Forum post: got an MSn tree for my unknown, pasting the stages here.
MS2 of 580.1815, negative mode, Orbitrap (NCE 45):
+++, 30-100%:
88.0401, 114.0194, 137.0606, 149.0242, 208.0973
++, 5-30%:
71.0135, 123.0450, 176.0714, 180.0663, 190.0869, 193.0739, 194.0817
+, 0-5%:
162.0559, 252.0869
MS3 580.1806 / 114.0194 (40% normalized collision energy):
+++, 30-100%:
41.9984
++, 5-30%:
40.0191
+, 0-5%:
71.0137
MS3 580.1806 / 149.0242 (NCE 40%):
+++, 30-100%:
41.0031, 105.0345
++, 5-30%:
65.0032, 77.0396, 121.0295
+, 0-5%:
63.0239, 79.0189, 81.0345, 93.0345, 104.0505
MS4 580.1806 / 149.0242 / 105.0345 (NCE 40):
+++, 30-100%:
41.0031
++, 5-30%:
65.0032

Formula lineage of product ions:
C30H30NO11-, minus C26H26O8 gives C4H4NO3-
C30H30NO11-, minus C22H25NO8 gives C8H5O3-, minus CO2 gives C7H5O-
What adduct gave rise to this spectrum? [M-H]-
Write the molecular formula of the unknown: C30H31NO11
Identified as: Amidepsine E
Suggested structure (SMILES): c1c(OC(=O)c2c(C)cc(OC)cc2OC)cc(OC)c(C(=O)Oc2cc(C)c(C(=O)NC(C)C(=O)O)c(O)c2)c1C
